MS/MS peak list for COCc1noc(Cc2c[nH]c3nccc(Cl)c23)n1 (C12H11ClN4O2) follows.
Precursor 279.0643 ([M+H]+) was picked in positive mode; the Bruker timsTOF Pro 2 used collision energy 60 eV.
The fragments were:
msms = [
    (165.0221, 999),
    (144.0555, 26),
    (138.0111, 242),
    (130.0527, 112),
    (129.0454, 75),
    (117.0451, 26),
    (111.9948, 63),
    (103.0418, 68),
    (102.0341, 327),
    (75.0234, 74)
]
CCS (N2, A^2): 164.7
